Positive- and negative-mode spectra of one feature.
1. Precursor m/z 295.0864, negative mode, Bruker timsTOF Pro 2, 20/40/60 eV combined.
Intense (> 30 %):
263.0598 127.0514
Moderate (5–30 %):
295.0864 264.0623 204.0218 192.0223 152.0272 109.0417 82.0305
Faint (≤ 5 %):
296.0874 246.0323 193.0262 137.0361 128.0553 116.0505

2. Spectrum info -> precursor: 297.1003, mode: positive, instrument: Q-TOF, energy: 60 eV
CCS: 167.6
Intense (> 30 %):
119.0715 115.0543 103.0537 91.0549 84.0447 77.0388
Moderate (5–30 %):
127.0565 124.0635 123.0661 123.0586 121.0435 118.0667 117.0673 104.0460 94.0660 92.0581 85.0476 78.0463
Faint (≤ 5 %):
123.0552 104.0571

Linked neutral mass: 296.0937 from 295.0864 as [M-H]-, 296.0930 from 297.1003 as [M+H]+
FORMULA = C14H17ClN2O3
FRAGMENTS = from the [M+H]+ precursor, 115.0543 C9H7+, 103.0537 C8H7+, 91.0549 C7H7+, 84.0447 C4H6NO+, 77.0388 C6H5+
SMILES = C1(C(=O)NCC(OC)c2cccc(Cl)c2)CCC(=O)N1
NAME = (2R)-N-[2-(3-chlorophenyl)-2-methoxyethyl]-5-oxopyrrolidine-2-carboxamide
